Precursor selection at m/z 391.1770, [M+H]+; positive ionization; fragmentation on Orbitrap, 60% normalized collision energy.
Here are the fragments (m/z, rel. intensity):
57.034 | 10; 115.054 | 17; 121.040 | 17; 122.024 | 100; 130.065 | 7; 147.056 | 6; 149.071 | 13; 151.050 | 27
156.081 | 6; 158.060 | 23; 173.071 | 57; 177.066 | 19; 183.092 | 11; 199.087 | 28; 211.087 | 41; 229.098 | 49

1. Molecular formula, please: C22H22N4O3
2. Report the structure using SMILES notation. CC(C)Oc1ccc(C(=O)N2CC(n3nc(-c4ccccc4)ccc3=O)C2)cn1
